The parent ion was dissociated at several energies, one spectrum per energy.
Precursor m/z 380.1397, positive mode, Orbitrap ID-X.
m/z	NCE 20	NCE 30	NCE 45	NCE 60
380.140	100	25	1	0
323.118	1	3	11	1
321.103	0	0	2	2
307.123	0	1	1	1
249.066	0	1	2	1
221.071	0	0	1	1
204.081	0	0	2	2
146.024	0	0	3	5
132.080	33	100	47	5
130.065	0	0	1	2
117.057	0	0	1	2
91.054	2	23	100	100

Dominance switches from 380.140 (C24H18N3O2+) to 91.054 (C7H7+) across the collision energy range.
adduct: [M+H]+
fragments: 323.118 C22H15N2O+; 132.080 C9H10N+; 91.054 C7H7+
formula: C24H17N3O2
class: Organoheterocyclic compounds > Pyrimidodiazepines
name: Benzomalvin B
smiles: CN1C(=O)c2ccccc2-n2c(nc3ccccc3c2=O)C1=Cc1ccccc1
